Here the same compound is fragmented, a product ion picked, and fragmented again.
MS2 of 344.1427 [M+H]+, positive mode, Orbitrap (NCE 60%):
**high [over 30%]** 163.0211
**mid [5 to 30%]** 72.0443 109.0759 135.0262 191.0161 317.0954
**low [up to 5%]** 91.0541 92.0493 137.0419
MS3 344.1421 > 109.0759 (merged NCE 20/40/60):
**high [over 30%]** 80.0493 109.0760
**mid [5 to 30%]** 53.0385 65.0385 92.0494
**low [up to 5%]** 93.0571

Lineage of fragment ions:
C18H22N3O2S+ -(C12H13NO2S)-> C6H9N2+
Based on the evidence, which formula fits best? C18H21N3O2S. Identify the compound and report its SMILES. CN(C)C(=O)c1cc2c(s1)CCC(C(=O)NCc1ccncc1)C2. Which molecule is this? N2,N2-DIMETHYL-N5-[(PYRIDIN-4-YL)METHYL]-4,5,6,7-TETRAHYDRO-1-BENZOTHIOPHENE-2,5-DICARBOXAMIDE.
